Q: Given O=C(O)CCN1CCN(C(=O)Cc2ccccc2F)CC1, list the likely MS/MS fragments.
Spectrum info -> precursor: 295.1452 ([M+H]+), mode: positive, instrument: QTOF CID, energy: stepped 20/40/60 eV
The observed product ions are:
70.0652 ... 0.08 / 83.0291 ... 0.10 / 99.0921 ... 0.52 / 109.0453 ... 1.00 / 159.1133 ... 0.42 / 206.0981 ... 0.08 / 235.1243 ... 0.37 / 252.1031 ... 0.19 / 295.1460 ... 0.82
